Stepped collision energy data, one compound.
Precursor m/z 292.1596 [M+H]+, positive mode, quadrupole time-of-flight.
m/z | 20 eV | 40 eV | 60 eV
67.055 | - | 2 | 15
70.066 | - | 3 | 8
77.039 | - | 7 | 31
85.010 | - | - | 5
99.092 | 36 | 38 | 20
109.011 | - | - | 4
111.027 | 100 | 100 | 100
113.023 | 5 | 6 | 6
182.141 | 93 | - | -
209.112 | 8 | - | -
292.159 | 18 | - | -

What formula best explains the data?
C14H21N5S
Assigned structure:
n1cnn(C)c1CN1CCN(C(C)c2ccsc2)CC1
Best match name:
1-[(1-methyl-1H-1,2,4-triazol-5-yl)methyl]-4-[1-(thiophen-3-yl)ethyl]piperazine
